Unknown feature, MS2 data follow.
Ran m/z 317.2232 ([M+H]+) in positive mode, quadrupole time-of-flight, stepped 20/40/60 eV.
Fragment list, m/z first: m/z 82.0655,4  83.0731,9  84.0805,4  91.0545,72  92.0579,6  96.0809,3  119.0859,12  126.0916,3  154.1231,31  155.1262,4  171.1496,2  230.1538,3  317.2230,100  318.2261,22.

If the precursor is [M+H]+, then M = 317.2232 - 1.0073 = 316.2159 Da.
Got 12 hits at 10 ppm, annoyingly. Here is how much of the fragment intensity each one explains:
C12H28N8S +0.5 ppm, 57%
C16H29FN2O3 -0.9 ppm, 33%
C19H28N2O2 +2.7 ppm, 81%
C12H25FN8O +7.6 ppm, 80%
C14H26F2N6 -8.8 ppm, 57%
Rather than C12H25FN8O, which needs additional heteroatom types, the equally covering C19H28N2O2 is selected (+2.7 ppm, RDBE 7).
With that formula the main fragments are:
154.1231 C9H16NO+, loss of C10H13NO
126.0916 C7H12NO+, loss of C12H17NO
119.0859 C9H11+, loss of C10H18N2O2
96.0809 C6H10N+, loss of C13H19NO2
91.0545 C7H7+, loss of C12H22N2O2; benzyl/tropylium
84.0805 C5H10N+, loss of C14H19NO2; tetrahydropyridinium (piperidine type)
83.0731 C5H9N+, loss of C14H20NO2
82.0655 C5H8N+, loss of C14H21NO2
Everything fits CCC(C(=O)NC1CCN(C2CCOC2)CC1)c1ccccc1, a C19H28N2O2 molecule.
